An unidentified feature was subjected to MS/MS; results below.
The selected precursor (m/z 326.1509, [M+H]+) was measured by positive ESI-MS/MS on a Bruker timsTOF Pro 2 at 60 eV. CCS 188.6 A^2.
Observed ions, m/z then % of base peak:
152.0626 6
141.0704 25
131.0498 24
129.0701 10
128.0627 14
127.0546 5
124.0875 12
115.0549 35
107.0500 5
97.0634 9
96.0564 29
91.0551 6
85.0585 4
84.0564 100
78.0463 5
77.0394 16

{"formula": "C18H19N3O3", "smiles": "Cc1ncn(CC(O)COc2ccc(Oc3ccccc3)cc2)n1"}
